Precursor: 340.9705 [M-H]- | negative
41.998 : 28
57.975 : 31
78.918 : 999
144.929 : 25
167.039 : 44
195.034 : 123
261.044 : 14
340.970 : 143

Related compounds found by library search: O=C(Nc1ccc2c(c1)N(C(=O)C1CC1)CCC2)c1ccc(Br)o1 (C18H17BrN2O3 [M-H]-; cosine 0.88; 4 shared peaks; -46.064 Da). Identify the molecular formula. C11H11BrN4O2S. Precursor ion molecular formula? C11H10BrN4O2S-. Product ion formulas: 78.918 Br-. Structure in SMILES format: Cc1nnc(N2CC(NC(=O)c3ccc(Br)o3)C2)s1. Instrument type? Orbitrap ID-X. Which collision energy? NCE 20.
